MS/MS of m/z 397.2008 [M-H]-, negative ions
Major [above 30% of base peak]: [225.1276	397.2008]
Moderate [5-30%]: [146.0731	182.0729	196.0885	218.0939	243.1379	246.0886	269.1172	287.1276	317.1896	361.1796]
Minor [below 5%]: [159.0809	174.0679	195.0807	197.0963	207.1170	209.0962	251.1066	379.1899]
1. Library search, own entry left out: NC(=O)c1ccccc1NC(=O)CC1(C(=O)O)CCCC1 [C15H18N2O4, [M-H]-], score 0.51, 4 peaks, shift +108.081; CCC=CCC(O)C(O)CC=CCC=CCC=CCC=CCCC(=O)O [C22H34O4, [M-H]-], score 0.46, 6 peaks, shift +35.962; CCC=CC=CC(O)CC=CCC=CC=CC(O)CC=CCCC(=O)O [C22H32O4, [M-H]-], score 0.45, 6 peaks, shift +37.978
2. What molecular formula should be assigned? C24H30O5
3. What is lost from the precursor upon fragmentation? H4O2 (two waters) to 361.1796
4. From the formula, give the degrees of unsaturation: 10
5. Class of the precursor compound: Fatty Acyls / Fatty alcohols
6. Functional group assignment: carboxylic acid, alcohol, benzene ring, alkyne
7. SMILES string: CC#CCC(C)C(O)C=CC1C(O)CC2Oc3c(CCCC(=O)O)cccc3C21
8. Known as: beraprost
9. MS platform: Orbitrap ID-X, MSn scans merged into one pseudo-MS2
10. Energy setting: merged NCE 20/30/40/60
